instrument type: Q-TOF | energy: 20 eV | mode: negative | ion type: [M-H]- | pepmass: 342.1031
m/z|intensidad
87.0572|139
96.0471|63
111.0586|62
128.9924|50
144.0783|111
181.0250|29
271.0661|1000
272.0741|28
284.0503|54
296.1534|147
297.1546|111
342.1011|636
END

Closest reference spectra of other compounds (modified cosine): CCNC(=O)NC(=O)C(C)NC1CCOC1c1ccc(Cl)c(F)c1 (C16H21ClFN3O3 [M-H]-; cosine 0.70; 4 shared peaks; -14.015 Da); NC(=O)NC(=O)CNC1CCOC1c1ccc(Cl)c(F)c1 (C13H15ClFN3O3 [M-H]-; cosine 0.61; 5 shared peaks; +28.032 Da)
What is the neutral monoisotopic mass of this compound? 343.1099
Which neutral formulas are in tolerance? C15H19ClFN3O3 (+1.4 ppm), C11H21NO11 (-3.2 ppm), C9H20ClFN7O2P (+4.4 ppm), C14H22N3O3PS (-4.6 ppm); 68 CHNOPSFCl formulas within 10 ppm
Which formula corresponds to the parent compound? C15H19ClFN3O3
Parent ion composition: C15H18ClFN3O3-
What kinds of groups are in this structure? amide, imide, secondary amine, urea, benzene ring, aryl fluoride, aryl chloride
What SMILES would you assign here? CCNC(=O)NC(=O)CNC1CCOC1c1ccc(Cl)c(F)c1
